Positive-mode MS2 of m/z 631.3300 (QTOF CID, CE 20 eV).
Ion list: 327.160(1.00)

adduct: [2M+Na]+
neutral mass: 304.1699
formula: C16H21FN4O
precursor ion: C32H42F2N8NaO2+
